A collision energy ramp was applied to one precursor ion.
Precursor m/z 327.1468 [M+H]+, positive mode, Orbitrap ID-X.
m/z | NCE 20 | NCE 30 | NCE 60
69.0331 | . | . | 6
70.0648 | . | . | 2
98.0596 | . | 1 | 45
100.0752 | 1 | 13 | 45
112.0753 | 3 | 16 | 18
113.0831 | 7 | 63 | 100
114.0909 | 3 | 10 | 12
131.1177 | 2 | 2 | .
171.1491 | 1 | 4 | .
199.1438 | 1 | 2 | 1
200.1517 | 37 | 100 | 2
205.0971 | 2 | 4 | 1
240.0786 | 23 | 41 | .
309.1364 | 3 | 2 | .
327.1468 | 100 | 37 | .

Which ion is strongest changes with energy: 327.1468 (C16H24ClN2O3+) at the low end, 113.0831 (C6H11NO+) at the high end.
Formula: C16H23ClN2O3
Structure, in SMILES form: CC(C)(Oc1ccc(Cl)cc1)C(=O)NCCN1CCOCC1
